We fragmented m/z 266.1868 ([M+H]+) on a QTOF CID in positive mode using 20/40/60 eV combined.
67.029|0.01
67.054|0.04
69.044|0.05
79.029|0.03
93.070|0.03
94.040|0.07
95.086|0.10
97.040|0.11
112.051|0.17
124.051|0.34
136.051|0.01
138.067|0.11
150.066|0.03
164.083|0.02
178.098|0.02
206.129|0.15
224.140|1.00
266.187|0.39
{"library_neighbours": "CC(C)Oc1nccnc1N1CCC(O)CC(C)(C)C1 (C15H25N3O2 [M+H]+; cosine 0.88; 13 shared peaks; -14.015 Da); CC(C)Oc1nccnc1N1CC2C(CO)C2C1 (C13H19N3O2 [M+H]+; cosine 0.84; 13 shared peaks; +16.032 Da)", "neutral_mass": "265.1790", "formula": "C14H23N3O2", "smiles": "CC(C)Oc1nccnc1N1CCCC(CO)CC1", "name": "{1-[3-(propan-2-yloxy)pyrazin-2-yl]azepan-4-yl}methanol"}
